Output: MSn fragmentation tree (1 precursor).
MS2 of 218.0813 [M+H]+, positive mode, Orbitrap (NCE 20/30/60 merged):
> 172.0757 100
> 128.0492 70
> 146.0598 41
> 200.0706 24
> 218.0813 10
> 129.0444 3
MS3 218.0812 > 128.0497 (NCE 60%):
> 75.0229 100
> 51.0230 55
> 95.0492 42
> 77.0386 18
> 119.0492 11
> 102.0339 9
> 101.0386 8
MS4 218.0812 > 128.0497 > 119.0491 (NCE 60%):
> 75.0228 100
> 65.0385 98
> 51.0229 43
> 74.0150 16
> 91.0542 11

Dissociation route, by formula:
C12H12NO3+ -(C3H6O3)-> C9H6N+
What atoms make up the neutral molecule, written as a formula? C12H11NO3
Please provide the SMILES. CC(C(=O)O)n1ccc2ccccc2c1=O
